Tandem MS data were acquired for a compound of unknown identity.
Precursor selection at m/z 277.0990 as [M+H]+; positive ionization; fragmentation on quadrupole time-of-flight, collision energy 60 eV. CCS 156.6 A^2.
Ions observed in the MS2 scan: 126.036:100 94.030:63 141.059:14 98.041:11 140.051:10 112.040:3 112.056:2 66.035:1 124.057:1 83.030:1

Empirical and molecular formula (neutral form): C14H13FN2O3. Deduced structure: COc1ccc(N(C)C(=O)c2ncccc2O)cc1F. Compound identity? N-(3-fluoro-4-methoxyphenyl)-3-hydroxy-N-methylpyridine-2-carboxamide.
